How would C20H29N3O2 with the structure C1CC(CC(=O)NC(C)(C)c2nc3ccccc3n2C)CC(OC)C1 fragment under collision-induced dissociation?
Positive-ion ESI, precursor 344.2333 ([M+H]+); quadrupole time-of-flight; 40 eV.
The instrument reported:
173.1081 100 C11H13N2+
133.0771 19 C8H9N2+
95.0862 13 C7H11+
81.0706 7 C6H9+
123.0815 3 C8H11O+
